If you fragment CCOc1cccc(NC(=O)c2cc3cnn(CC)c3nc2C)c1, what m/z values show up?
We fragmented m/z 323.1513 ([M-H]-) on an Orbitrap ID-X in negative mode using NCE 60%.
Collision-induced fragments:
S [above 30% of base peak]: [134.024 [C7H4NO2-] / 132.056 [C7H6N3-] / 131.048 [C7H5N3-]]
M [5-30%]: [160.088 [C9H10N3-] / 41.998 [CNO-]]
W [below 5%]: [293.104 [C16H13N4O2-] / 90.034 [C6H4N-]]
